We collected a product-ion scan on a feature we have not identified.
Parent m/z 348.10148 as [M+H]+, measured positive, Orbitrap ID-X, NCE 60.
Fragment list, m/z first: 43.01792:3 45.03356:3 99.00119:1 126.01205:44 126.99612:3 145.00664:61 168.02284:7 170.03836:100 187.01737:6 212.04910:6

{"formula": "C16H17N3O4S", "rdbe": "10", "smiles": "CC(=O)Nc1nc(C(=O)N2CCOc3cc(OC)ccc3C2)cs1"}
